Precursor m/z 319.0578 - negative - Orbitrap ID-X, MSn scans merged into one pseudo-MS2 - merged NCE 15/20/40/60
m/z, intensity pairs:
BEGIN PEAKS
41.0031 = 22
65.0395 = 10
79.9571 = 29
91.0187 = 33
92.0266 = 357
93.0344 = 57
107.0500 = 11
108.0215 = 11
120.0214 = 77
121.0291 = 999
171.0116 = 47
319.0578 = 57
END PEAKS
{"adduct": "[M+Cl]-", "neutral_mass": "284.0896", "precursor_ion": "C13H16ClO7-", "fragments": "121.0291 C7H5O2-, 120.0214 C7H4O2-, 93.0344 C6H5O-, 92.0266 C6H4O-, 91.0187 C6H3O-", "formula": "C13H16O7", "rdbe": "6", "class": "Organooxygen compounds / Carbohydrates and carbohydrate conjugates", "groups": "aldehyde, alcohol, glycoside, benzene ring", "smiles": "O=Cc1ccc(OC2OC(CO)C(O)C(O)C2O)cc1", "name": "Helicide"}
